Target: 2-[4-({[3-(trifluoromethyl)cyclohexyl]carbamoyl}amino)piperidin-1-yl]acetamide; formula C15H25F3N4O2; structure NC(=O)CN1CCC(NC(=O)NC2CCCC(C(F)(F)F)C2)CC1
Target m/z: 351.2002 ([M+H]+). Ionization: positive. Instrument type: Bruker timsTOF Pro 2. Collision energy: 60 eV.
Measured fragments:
Dominant (> 30 %): 96.0819 [C6H10N+]	139.0873
Intermediate (5–30 %): 84.0818 [C5H10N+]	109.0455	111.0611	131.0672 [C7H9F2+]
Minor (≤ 5 %): 70.0663 [C4H8N+]	87.0554 [C3H7N2O+]	96.0454	124.0766
